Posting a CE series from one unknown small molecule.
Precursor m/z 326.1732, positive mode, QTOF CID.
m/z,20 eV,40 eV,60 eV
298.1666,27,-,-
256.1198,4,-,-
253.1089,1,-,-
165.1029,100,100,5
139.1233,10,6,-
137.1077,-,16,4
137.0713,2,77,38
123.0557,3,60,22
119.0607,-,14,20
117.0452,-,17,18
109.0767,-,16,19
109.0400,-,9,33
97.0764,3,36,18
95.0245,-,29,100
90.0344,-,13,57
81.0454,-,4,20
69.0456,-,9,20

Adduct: [M+H]+
Fragments: 165.1029 C9H13N2O+; 139.1233 C8H15N2+; 137.1077 C8H13N2+; 137.0713 C7H9N2O+; 123.0557 C6H7N2O+; 119.0607 C7H7N2+; 117.0452 C7H5N2+; 109.0767 C6H9N2+
Formula: C16H19N7O
Smiles: CCn1cc(C(=O)Nc2cccc(-n3cnnn3)c2)c(C(C)C)n1
